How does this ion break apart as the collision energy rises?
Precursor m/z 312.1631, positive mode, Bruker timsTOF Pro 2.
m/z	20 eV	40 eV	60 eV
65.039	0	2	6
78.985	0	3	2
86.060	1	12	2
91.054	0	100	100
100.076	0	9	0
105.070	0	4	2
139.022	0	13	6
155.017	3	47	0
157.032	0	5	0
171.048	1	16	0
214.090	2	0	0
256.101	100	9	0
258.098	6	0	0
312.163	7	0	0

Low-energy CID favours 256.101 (C12H18NO3S+), whereas high-energy CID favours 91.054 (C7H7+).
ADDUCT: [M+H]+
FRAGMENTS: 256.101 C12H18NO3S+, 171.048 C8H11O2S+, 155.017 C7H7O2S+, 139.022 C7H7OS+, 91.054 C7H7+, 86.060 C4H8NO+
FORMULA: C16H25NO3S
SMILES: Cc1ccc(S(=O)(=O)CC(C)NC2COC(C)(C)C2)cc1
